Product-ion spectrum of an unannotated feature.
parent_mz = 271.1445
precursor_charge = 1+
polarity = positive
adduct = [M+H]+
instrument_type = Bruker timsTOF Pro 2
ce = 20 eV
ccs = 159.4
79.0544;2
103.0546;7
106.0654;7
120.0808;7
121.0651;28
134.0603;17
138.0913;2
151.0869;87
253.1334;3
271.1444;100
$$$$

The [M+H]+ assignment implies a neutral mass of 271.1445 - 1.0073 = 270.1372 Da.
A 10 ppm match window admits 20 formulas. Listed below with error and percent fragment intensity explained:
C16H18N2O2 +1.5 ppm, 100%
C13H19FN2O3 -2.8 ppm, 98%
C9H15FN8O +7.2 ppm, 98%
On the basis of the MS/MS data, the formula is C16H18N2O2 (+1.5 ppm; 9 rings and double bonds).
Which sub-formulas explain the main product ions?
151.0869 C8H11N2O+, loss of C8H8O
134.0603 C8H8NO+, loss of C8H11NO
121.0651 C8H9O+, loss of C8H10N2O
120.0808 C8H10N+, loss of C8H9NO2
103.0546 C8H7+, loss of C8H12N2O2
Explained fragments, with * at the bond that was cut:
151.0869 *NC(=O)CCc1cccnc1
134.0603 *C(=O)CCc1cccnc1
121.0651 *C(CO)c1ccccc1
120.0808 *CC(N*)c1ccccc1
Taken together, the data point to O=C(CCc1cccnc1)NC(CO)c1ccccc1 (C16H18N2O2).
